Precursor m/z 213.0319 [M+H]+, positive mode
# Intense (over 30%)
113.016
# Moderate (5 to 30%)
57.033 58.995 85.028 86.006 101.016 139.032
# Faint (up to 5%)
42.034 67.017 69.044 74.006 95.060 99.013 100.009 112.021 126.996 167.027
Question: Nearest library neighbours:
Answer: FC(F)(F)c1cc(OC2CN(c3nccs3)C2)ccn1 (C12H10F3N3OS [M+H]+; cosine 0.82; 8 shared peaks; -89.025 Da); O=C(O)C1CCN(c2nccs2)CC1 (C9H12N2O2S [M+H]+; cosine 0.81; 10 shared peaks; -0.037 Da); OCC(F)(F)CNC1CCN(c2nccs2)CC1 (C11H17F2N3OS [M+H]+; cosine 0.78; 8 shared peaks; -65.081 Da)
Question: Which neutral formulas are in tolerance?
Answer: C5H6F2N2O5 (+0.7 ppm), C11H4F4 (-1.4 ppm), C7H10ClFO4 (-2.6 ppm), C9H9O4P (+3.7 ppm), C8H8N2O3S (-4.4 ppm); 9 CHNOPSFCl formulas within 5 ppm
Question: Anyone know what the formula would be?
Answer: C8H8N2O3S
Question: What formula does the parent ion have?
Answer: C8H9N2O3S+
Question: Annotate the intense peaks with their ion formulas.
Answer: 139.032 C6H7N2S+; 126.996 C4H3N2OS+; 113.016 C4H5N2S+; 101.016 C3H5N2S+; 86.006 C3H4NS+; 85.028 C4H5O2+; 57.033 C3H5O+
Question: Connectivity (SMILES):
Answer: O=C(O)C1CC(=O)N(c2nccs2)C1
Question: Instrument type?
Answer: Orbitrap ID-X
Question: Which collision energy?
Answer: NCE 60%
